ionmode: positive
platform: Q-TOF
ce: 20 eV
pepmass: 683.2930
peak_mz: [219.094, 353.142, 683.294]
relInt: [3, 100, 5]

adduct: [2M+Na]+
formula: C17H22N4OS
precursor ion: C34H44N8NaO2S2+
fragments: 353.142 C17H22N4NaOS+
smiles: c1cncc(NC(=O)N(C)CC2CCCc3sc(C)nc32)c1C
